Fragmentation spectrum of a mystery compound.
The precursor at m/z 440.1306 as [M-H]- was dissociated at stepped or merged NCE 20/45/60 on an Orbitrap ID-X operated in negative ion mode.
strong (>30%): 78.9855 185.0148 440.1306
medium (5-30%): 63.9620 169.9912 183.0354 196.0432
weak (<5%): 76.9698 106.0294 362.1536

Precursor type [M-H]-; M(neutral) = 440.1306 + 1.0073 = 441.1379 Da.
At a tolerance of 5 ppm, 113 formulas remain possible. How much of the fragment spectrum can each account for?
C21H28ClNO5S +0.5 ppm, 99%
C19H30ClF2NO2S2 +1.0 ppm, 100%
C18H30F2NO3PS2 +1.4 ppm, 100%
C19H27N3O5S2 -3.0 ppm, 100%
Candidate C19H27N3O5S2 preferred (-3.0 ppm, RDBE 8); candidates such as C19H30ClF2NO2S2 achieve the same coverage only with more heteroatom kinds.
Key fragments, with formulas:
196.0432 C9H10NO2S-, loss of C10H16N2O3S
185.0148 C7H7NO3S-, loss of C12H19N2O2S
183.0354 C8H9NO2S-, loss of C11H17N2O3S
169.9912 C6H4NO3S-, loss of C13H22N2O2S
106.0294 C6H4NO-, loss of C13H22N2O4S2
78.9855 CH3O2S-, loss of C18H23N3O3S
63.9620 O2S-, loss of C19H26N3O3S
Structure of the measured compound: Dofetilide, C19H27N3O5S2, CN(CCOc1ccc(NS(C)(=O)=O)cc1)CCc1ccc(NS(C)(=O)=O)cc1.
Classification: Benzene and substituted derivatives / Sulfanilides
